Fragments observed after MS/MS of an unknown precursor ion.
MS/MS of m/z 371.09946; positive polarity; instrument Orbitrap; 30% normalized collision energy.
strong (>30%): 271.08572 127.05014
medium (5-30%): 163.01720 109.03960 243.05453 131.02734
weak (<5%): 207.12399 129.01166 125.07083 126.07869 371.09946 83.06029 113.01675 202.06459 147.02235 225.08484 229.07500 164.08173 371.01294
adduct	[M+H]+
neutral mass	370.0923
precursor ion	C12H18F3N4O4S+
fragments	271.08572 C10H15N4O3S+; 243.05453 C8H11N4O3S+; 131.02734 C4H7N2OS+; 129.01166 C4H5N2OS+; 125.07083 C6H9N2O+
formula	C12H17F3N4O4S
rdbe	5
groups	sulfonamide; carbamate; imidazole; trifluoromethyl
smiles	Cn1cnc(S(=O)(=O)N2CCCN(C(=O)OCC(F)(F)F)CC2)c1
